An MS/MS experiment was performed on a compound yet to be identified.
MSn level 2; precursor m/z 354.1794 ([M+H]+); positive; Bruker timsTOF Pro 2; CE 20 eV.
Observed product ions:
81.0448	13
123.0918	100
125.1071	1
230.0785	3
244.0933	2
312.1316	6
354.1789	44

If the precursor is [M+H]+, then M = 354.1794 - 1.0073 = 353.1721 Da.
45 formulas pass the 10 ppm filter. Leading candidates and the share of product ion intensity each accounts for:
C18H22F3N3O +1.8 ppm, 99%
C16H19N9O +2.5 ppm, 100%
C16H27N5S2 +3.8 ppm, 100%
C21H21F2N3 +5.0 ppm, 100%
C11H19F4N9 +6.1 ppm, 100%
C18H22F3N3O or C16H19N9O? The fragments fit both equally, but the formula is C18H22F3N3O (+1.8 ppm, RDBE 8).
Top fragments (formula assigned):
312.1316 C15H17F3N3O+, loss of propene (C3H6)
123.0918 C7H11N2+, loss of C11H12F3NO
81.0448 C4H5N2+, loss of C14H18F3NO
Interpreted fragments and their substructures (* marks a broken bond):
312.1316 *n1nccc1CN1CC(O)CC1c1ccccc1C(F)(F)F
123.0918 *Cc1ccnn1C(C)C
81.0448 *Cc1ccnn1*
Structure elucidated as CC(C)n1nccc1CN1CC(O)CC1c1ccccc1C(F)(F)F; its formula is C18H22F3N3O.
